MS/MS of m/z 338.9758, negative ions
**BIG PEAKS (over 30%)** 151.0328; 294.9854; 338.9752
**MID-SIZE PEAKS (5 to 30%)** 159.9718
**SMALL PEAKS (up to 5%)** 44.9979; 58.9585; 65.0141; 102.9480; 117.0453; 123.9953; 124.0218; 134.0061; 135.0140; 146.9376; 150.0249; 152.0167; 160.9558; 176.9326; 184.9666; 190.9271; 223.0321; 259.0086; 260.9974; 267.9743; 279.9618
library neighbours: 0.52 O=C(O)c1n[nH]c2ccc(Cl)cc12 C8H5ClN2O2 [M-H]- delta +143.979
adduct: [M-H]-
neutral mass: 339.9840
candidate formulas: C7H9ClF3N2O6P (-2.4 ppm), C14H10Cl2N2O2S (-2.7 ppm), C8H4F3N4O6P (+3.0 ppm); 61 CHNOPSFCl formulas within 5 ppm
formula: C14H10Cl2N2O2S
fragments: 294.9854 C13H9Cl2N2S-; 151.0328 C7H7N2S-
smiles: Cc1sc2[nH]c(=O)n(-c3ccc(Cl)c(Cl)c3)c(=O)c2c1C
instrument: Orbitrap ID-X, MSn scans merged into one pseudo-MS2
collision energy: merged NCE 20/40/45/60
